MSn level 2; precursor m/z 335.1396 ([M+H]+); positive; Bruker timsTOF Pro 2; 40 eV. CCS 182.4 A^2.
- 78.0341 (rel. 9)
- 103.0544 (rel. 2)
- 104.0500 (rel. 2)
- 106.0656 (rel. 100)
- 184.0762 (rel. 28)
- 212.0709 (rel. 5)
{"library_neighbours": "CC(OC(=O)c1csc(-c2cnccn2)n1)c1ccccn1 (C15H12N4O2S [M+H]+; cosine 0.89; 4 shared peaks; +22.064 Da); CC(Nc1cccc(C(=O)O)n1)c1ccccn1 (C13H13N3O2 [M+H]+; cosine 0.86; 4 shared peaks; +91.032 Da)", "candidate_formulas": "C20H18N2O3 (+1.7 ppm), C10H24F2N4O2S2 (+4.3 ppm), C14H19N6O2P (+4.8 ppm), C9H24ClFN6O2S (-9.2 ppm); 64 CHNOPSFCl formulas within 10 ppm", "formula": "C20H18N2O3", "fragments": "212.0709 C13H10NO2+, 184.0762 C12H10NO+, 106.0656 C7H8N+, 78.0341 C5H4N+", "smiles": "CC(OC(=O)c1nc(-c2ccccc2)oc1C1CC1)c1ccccn1"}
